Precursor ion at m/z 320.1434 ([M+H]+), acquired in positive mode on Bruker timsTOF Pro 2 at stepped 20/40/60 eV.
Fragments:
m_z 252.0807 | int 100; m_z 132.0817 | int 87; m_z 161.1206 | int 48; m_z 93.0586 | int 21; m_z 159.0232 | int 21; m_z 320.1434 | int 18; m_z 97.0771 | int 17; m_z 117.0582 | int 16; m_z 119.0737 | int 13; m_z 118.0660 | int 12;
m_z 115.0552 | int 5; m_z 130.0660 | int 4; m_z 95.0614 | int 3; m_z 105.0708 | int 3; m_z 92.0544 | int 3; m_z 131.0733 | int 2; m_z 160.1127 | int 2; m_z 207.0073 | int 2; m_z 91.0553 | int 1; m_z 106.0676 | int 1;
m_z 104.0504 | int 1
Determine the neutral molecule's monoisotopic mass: 319.1354
What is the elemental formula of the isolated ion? C16H22N3O2S+
Peak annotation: 252.0807 C11H14N3O2S+, 161.1206 C11H15N+, 132.0817 C9H10N+, 97.0771 C5H9N2+, 93.0586 C6H7N+
What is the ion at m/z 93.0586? C6H7N+
Single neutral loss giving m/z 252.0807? C5H8
Formula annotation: C16H21N3O2S
Calc. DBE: 8
Substructure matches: aniline nitrogen; sulfonamide; benzene ring; imidazole
Predicted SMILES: O=S(=O)(c1cn(C)c(C)n1)N(c1ccccc1)C1CCCC1
Exam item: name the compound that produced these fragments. N-cyclopentyl-1,2-dimethyl-N-phenyl-1H-imidazole-4-sulfonamide
